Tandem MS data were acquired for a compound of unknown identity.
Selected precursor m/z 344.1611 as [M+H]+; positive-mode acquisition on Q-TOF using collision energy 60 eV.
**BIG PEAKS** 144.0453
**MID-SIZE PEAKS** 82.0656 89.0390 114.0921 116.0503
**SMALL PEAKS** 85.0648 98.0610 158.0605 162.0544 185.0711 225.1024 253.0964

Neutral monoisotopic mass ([M+H]+): 344.1611 - 1.0073 = 343.1538 Da
Taking C18H21N3O4 from the 50 candidates at 10 ppm (+1.8 ppm error, RDBE 10).
The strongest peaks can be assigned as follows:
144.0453 C9H6NO+, loss of C9H16N2O3
116.0503 C8H6N+, loss of C10H16N2O4
114.0921 C6H12NO+, loss of C12H10N2O3
82.0656 C5H8N+, loss of C13H14N2O4
The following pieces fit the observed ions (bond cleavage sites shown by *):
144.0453 *c1cc(=O)c2ccccc2[nH]1
114.0921 *N1CCCC1(*)COC
Final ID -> CNC(=O)C1(COC)CCCN1C(=O)c1cc(=O)c2ccccc2[nH]1 | C18H21N3O4
